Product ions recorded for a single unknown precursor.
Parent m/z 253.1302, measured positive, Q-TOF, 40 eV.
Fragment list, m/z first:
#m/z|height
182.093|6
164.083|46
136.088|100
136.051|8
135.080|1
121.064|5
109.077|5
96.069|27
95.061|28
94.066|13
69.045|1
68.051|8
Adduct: [M+H]+
Fragments: 164.083 C8H10N3O+; 136.088 C7H10N3+; 136.051 C6H6N3O+; 68.051 C4H6N+
Formula: C11H16N4O3
Groups: carboxylic acid; amide
Smiles: CN(CC(=O)O)C(=O)Cc1nc(C2CC2)nn1C
